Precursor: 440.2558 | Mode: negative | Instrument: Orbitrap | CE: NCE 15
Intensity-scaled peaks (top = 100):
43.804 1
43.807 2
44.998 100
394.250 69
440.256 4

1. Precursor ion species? [M+HCOO]-
2. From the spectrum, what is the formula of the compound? C24H33N3O2
3. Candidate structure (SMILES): c1cc(CC)ccc1CNC(=O)CC1CCN(C(=O)c2[nH]c(C)c(C)c2C)CC1
